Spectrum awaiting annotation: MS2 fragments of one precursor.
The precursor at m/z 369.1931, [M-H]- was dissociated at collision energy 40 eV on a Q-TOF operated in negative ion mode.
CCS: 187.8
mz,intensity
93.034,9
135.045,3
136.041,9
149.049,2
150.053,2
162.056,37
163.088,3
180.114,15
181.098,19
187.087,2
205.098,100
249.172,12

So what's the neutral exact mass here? 370.2005. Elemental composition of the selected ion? C20H25N4O3-. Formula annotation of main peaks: 205.098 C11H13N2O2-, 180.114 C9H14N3O-, 162.056 C9H8NO2-. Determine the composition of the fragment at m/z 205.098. C11H13N2O2-. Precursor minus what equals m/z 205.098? C9H12N2O. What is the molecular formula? C20H26N4O3. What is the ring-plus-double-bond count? 10. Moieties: amide, phenol, benzene ring, piperazine, pyrazole. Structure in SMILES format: Cc1nn(C)c(C)c1CCC(=O)N1CCN(C(=O)c2ccccc2O)CC1. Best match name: 1-[4-(2-hydroxybenzoyl)piperazin-1-yl]-3-(1,3,5-trimethyl-1H-pyrazol-4-yl)propan-1-one.
